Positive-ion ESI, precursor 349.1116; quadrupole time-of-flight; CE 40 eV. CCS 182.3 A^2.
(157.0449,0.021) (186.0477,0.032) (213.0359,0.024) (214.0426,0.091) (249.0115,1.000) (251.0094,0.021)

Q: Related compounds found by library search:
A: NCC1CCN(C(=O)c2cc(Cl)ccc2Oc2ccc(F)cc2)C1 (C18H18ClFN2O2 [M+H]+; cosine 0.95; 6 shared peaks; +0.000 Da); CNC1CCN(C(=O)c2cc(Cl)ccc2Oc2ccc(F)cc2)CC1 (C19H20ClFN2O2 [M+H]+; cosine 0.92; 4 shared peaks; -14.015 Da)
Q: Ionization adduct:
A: [M+H]+
Q: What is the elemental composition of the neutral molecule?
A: C18H18ClFN2O2
Q: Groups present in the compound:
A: amide, primary amine, benzene ring, piperidine, aryl fluoride, aryl chloride
Q: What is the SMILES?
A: NC1CCN(C(=O)c2cc(Cl)ccc2Oc2ccc(F)cc2)CC1
